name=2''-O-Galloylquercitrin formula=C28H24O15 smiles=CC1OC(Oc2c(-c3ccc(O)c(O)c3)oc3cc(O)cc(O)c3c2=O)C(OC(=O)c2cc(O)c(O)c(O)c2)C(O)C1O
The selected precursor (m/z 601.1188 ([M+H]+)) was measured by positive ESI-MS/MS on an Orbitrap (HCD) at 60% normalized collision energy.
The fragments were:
- STRONG [above 30% of base peak]: 153.0184 [C7H5O4+]
- MEDIUM [5-30%]: 143.0340 [C6H7O4+]
- WEAK [below 5%]: 79.0176 [C5H3O+] 83.0490 [C5H7O+] 111.0440 [C6H7O2+] 125.0233 [C6H5O3+]
